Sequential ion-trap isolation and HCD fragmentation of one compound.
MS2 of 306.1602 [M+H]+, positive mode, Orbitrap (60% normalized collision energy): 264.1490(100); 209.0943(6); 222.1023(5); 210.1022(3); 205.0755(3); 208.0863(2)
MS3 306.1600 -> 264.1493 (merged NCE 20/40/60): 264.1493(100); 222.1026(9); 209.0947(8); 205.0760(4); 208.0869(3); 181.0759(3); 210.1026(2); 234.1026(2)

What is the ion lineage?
C19H20N3O+ -(C2H2O)-> C17H18N3+
Best-fit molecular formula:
C19H19N3O
Compound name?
N-(3-cyano-4-phenyl-6,7,8,9-tetrahydro-5H-cyclohepta[b]pyridin-2-yl)acetamide
Proposed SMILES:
CC(=O)Nc1nc2c(c(-c3ccccc3)c1C#N)CCCCC2
